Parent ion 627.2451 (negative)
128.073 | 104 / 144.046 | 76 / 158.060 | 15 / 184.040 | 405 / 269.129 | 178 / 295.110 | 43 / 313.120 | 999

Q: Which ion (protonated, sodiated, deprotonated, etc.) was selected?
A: [2M-H]-
Q: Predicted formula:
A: C17H18N2O4
Q: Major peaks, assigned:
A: 313.120 C17H17N2O4-, 269.129 C16H17N2O2-, 184.040 C11H6NO2-, 144.046 C9H6NO-, 128.073 C6H10NO2-
Q: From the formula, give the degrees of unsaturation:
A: 10
Q: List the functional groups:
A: carboxylic acid, amide, benzene ring, pyridine, piperidine
Q: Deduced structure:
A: O=C(O)C1CCCCN1C(=O)Cn1ccc(=O)c2ccccc21
Q: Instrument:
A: Bruker timsTOF Pro 2
Q: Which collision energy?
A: stepped 20/40/60 eV
Q: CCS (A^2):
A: 247.8
